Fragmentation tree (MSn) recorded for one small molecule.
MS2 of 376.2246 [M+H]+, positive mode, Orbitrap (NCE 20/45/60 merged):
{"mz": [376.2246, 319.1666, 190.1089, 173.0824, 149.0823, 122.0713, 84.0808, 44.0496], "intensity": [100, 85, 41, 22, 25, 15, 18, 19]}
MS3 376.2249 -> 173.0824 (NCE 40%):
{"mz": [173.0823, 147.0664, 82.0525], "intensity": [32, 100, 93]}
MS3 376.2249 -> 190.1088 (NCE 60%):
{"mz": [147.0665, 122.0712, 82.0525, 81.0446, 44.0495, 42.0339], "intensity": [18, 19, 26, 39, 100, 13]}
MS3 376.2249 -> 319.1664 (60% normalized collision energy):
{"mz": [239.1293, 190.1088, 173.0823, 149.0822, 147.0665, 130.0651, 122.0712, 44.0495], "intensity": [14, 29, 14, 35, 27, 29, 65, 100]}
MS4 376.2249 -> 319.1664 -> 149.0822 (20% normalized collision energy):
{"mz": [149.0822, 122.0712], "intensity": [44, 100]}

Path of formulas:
C21H26N7+ -(C12H17N3)-> C9H9N4+
C21H26N7+ -(C12H14N2)-> C9H12N5+
C21H26N7+ -(C3H7N)-> C18H19N6+
Q: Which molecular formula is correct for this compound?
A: C21H25N7
Q: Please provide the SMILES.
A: Cc1cc(Nc2cc(N3CCN(C)CC3)nc(C=Cc3ccccc3)n2)n[nH]1
